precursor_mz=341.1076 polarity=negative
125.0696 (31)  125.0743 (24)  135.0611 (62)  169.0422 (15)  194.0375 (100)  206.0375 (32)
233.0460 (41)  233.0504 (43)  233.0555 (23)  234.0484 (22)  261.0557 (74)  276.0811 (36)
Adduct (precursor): [M-H]-. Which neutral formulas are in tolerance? C16H20ClFN2O3 (+0.7 ppm), C19H19ClN2O2 (+4.0 ppm), C15H25Cl2FO3 (-4.7 ppm), C9H14F4N8O2 (-7.9 ppm), C10H18F3N6O2P (-9.4 ppm); 74 CHNOPSFCl formulas within 10 ppm. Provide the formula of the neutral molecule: C16H20ClFN2O3. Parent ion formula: C16H19ClFN2O3-. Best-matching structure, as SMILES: CC(C)(C(=O)N1CCCC(O)(C(N)=O)C1)c1ccc(Cl)cc1F. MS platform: Bruker timsTOF Pro 2. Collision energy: 40 eV. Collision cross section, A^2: 176.5.
